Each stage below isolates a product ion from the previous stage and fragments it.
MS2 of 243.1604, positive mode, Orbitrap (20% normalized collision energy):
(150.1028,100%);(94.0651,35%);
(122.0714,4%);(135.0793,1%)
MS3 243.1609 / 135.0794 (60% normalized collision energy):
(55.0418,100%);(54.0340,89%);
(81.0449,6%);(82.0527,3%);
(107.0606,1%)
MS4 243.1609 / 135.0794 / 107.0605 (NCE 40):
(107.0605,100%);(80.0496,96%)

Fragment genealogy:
C14H19N4+, minus C7H10N gives C7H9N3+, minus CH2N gives C6H7N2+
Question: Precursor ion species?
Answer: [M]+
Question: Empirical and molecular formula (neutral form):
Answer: C14H19N4+
Question: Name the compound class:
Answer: Organoheterocyclic compounds > Diazines > Pyrimidines and pyrimidine derivatives
Question: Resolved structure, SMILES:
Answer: CCCc1ncc(C[n+]2ccccc2C)c(N)n1
Question: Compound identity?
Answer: amprolium
